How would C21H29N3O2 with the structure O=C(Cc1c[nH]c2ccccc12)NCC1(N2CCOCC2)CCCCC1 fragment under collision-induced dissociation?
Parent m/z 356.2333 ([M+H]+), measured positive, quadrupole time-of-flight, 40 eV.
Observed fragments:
88.076 (Intensität 18) [C4H10NO+] | 95.086 (Intensität 26) [C7H11+] | 112.112 (Intensität 42) [C7H14N+] | 130.066 (Intensität 100) [C9H8N+] | 158.061 (Intensität 6) [C10H8NO+] | 159.092 (Intensität 4) [C10H11N2+] | 175.087 (Intensität 6) [C10H11N2O+] | 187.087 (Intensität 3) [C11H11N2O+] | 269.164 (Intensität 6) [C17H21N2O+]
